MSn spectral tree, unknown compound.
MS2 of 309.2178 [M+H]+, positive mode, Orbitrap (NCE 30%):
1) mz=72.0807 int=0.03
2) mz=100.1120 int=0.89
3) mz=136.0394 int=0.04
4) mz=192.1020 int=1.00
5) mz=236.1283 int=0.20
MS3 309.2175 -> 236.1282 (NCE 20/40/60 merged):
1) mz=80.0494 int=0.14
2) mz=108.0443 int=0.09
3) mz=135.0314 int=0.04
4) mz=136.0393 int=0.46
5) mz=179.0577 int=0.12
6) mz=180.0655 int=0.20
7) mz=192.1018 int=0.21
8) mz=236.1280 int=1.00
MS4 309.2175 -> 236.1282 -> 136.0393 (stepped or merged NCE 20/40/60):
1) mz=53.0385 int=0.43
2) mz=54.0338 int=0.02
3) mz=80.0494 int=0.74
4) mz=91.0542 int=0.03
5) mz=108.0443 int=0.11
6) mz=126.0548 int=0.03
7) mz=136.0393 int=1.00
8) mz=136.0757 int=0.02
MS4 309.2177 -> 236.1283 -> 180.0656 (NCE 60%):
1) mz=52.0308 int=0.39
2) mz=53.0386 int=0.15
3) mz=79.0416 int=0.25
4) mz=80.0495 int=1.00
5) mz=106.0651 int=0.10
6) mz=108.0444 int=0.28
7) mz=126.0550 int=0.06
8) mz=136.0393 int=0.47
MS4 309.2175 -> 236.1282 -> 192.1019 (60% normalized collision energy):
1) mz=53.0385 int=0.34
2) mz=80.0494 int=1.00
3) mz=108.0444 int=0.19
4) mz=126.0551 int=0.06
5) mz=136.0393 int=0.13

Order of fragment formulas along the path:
C17H29N2O3+ -(C4H11N)-> C13H18NO3+ -(C6H12O)-> C7H6NO2+
C17H29N2O3+ -(C4H11N)-> C13H18NO3+ -(C4H8)-> C9H10NO3+
C17H29N2O3+ -(C4H11N)-> C13H18NO3+ -(C2H4O)-> C11H14NO2+
- Molecular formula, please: C17H28N2O3
- What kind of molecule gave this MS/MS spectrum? Benzoic acids and derivatives
- Proper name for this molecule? Oxybuprocaine
- Connectivity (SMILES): C(CCC)Oc1cc(C(=O)OCCN(CC)CC)ccc1N
